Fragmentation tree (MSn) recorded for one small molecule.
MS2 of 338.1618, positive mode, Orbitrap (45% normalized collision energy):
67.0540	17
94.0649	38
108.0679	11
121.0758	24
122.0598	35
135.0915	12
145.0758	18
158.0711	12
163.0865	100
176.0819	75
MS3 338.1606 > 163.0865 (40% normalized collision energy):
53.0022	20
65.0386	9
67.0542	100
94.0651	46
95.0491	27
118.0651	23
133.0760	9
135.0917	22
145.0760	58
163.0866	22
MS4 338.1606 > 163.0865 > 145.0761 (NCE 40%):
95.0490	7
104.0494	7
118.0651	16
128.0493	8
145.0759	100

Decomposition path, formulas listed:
C18H20N5O2+ -(C9H9N3O)-> C9H11N2O+ -(H2O)-> C9H9N2+
adduct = [M+H]+
formula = C18H19N5O2
smiles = O=C(Oc1ccc(-c2ncn(C)n2)cc1)c1cnc(C)nc1C(C)C
